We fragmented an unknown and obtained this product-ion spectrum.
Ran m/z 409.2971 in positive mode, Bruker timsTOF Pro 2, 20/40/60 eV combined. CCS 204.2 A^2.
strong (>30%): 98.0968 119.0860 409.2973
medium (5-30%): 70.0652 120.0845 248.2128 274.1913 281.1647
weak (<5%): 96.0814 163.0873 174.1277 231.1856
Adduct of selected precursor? [M+H]+. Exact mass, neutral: 408.2889. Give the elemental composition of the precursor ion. C25H37N4O+. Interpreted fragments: 281.1647 C18H21N2O+, 248.2128 C15H26N3+, 119.0860 C9H11+, 98.0968 C6H12N+, 70.0652 C4H8N+. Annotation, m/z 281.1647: C18H21N2O+. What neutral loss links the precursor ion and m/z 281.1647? C7H16N2. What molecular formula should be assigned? C25H36N4O. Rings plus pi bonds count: 10. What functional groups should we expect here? tertiary amine; urea; benzene ring; piperidine. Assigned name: 3-[(2,4-dimethylphenyl)methyl]-1-{2-[methyl(1-methylpiperidin-4-yl)amino]-1-phenylethyl}urea. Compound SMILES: C1(N(C)CC(NC(=O)NCc2ccc(C)cc2C)c2ccccc2)CCN(C)CC1.
